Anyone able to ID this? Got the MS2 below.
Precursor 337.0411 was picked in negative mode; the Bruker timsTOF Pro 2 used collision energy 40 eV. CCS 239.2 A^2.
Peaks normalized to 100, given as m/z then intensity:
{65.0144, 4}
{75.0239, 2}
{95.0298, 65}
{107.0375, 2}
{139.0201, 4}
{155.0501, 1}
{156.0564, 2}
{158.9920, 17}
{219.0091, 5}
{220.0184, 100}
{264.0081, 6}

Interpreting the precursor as [M-H]- gives M = 337.0411 + 1.0073, i.e. 338.0484 Da.
Taking C13H11FN4O4S from the 120 candidates at 10 ppm (-0.4 ppm error, RDBE 10).
Which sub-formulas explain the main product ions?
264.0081 C10H6N3O4S-, loss of C3H4FN
220.0184 C9H6N3O2S-, loss of C4H4FNO2
158.9920 C6H4FO2S-, loss of C7H6N4O2
139.0201 C7H4FO2-, loss of C6H6N4O2S
95.0298 C6H4F-, loss of C7H6N4O4S
65.0144 C3HN2-, loss of C10H9FN2O4S
Note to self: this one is N#CCCn1ccc(NS(=O)(=O)c2ccc(C(=O)O)cc2F)n1, C13H11FN4O4S.
